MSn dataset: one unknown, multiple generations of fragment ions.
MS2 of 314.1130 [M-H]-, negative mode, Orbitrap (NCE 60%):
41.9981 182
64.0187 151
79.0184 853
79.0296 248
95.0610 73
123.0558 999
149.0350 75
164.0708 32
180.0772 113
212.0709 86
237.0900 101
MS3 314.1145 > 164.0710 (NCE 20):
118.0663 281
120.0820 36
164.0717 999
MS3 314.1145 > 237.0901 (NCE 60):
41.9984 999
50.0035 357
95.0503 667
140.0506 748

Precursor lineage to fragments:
C16H16N3O4- -(C7H6N2O2)-> C9H10NO2-
C16H16N3O4- -(C2H5O3)-> C14H11N3O-
formula: C16H17N3O4
smiles: n1[nH]c(=O)c(C(=O)N(C)Cc2ccc(C(=O)O)cc2)c(C)c1C
